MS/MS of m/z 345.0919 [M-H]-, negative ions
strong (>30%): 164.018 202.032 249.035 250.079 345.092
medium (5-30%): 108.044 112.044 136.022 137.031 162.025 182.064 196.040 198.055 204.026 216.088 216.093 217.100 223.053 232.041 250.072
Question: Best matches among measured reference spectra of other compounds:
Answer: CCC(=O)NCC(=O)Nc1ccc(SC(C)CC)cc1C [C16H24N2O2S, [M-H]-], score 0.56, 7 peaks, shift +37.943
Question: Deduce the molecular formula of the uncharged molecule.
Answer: C17H18N2O4S
Question: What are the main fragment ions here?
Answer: 250.079 C12H14N2O2S-, 202.032 C11H8NOS-, 164.018 C8H6NOS-
Question: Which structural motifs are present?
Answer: amide, alcohol, pyrrolidine, furan, thiophene
Question: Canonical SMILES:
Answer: C1CCc2sc(NC(=O)c3ccco3)c(C(=O)N3CCC(O)C3)c21
Question: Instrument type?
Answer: Bruker timsTOF Pro 2
Question: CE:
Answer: 40 eV
Question: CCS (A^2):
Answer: 253.7
